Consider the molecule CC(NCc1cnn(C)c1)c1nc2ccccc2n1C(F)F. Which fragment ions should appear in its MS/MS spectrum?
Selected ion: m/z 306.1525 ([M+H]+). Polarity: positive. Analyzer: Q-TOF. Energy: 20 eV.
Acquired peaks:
mz = [95.061, 138.103, 169.058];
abundance = [1000, 153, 148];
annotation = ["C5H7N2+", "C7H12N3+", "C8H7F2N2+"]
CCS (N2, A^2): 164.4
